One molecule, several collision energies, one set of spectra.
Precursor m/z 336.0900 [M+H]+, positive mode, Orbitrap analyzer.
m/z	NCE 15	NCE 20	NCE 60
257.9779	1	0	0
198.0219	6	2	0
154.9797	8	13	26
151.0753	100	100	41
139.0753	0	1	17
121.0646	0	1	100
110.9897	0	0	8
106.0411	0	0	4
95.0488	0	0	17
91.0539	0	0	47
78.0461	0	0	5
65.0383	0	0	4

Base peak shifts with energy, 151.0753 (C9H11O2+) first, then 121.0646 (C8H9O+) at the top of the ramp.
- Major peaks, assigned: 154.9797 C6H3O3S+; 151.0753 C9H11O2+; 139.0753 C8H11O2+; 121.0646 C8H9O+; 95.0488 C6H7O+; 91.0539 C7H7+
- Formula: C16H17NO5S
- SMILES: COc1ccc(CN(C)C(=O)c2ccc(C(=O)O)s2)c(OC)c1
